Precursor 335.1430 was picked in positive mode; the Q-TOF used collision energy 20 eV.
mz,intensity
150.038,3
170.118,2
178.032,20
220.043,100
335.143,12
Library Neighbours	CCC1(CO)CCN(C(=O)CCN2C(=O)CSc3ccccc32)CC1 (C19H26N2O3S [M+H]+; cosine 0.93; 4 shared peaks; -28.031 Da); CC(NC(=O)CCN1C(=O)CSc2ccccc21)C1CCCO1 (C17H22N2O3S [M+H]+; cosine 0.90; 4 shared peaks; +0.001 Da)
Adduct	[M+H]+
Neutral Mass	334.1351
Formula	C17H22N2O3S
Precursor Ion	C17H23N2O3S+
Smiles	CCC1CN(C(=O)CCN2C(=O)CSc3ccccc32)CCO1
